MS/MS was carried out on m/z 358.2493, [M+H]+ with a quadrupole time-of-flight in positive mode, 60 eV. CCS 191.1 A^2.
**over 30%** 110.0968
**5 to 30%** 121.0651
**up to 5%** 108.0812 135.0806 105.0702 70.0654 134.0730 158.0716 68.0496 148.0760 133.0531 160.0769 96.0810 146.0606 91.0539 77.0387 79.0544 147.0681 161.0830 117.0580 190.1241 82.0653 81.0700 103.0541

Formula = C21H31N3O2
Fragments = 121.0651 C8H9O+; 110.0968 C7H12N+; 108.0812 C7H10N+
Smiles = COc1ccc(C(CNC(=O)C2CCCN2C2CC2)N2CCCC2)cc1
